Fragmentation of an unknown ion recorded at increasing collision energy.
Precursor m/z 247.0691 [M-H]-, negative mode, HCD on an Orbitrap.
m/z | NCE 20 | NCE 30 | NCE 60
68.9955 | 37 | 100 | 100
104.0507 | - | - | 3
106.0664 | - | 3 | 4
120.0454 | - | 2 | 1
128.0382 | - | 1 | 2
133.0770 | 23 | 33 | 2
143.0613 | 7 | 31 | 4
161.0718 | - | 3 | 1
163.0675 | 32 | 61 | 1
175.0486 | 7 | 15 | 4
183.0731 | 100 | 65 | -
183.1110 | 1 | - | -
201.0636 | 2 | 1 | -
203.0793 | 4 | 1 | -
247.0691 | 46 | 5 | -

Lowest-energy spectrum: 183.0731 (C9H9F2N2-) on top. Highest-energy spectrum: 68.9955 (CF3-) on top.
Based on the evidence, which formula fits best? C10H11F3N2O2
2D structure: CC(C(=O)O)n1nc(C(F)(F)F)c2c1CCC2
